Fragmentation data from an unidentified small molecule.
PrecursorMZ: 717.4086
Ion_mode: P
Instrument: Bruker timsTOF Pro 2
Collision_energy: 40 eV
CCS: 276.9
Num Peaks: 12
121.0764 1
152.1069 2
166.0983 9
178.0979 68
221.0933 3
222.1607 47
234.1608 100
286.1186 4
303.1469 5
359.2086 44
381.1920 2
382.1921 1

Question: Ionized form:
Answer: [2M+H]+
Question: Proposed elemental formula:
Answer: C19H26N4O3
Question: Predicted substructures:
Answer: amide, lactam, furan, pyrazole
Question: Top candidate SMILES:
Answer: Cc1cc(C(=O)NCC2CC(=O)N(C(C)(C)C)C2c2cnn(C)c2)co1
